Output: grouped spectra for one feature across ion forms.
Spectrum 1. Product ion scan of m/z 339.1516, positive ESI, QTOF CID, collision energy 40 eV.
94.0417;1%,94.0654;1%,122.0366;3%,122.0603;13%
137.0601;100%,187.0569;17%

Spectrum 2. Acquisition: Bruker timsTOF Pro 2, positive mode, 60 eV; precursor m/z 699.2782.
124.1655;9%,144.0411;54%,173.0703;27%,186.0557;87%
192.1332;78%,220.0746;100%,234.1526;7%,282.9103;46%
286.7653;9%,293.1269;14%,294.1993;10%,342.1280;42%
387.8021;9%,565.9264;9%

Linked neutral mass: 338.1443 from 339.1516 as [M+H]+; 338.1445 from 699.2782 as [2M+Na]+
Formula: C17H20F2N2O3
Fragments: from the [M+H]+ precursor, 187.0569 C9H9F2O2+, 137.0601 C8H9O2+, 122.0603 C7H8NO+
Smiles: CN(Cc1ccc(OC(F)F)c(OC)c1)C(=O)c1[nH]c(C)cc1C
